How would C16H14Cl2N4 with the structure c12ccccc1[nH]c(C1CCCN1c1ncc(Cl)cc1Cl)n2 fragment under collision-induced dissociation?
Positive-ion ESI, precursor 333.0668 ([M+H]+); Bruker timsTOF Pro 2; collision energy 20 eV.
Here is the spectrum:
tall (> 30 %):
171.092 [C11H11N2+]; 215.014 [C9H9Cl2N2+]; 333.067 [C16H15Cl2N4+]
medium (5–30 %):
119.061 [C7H7N2+]
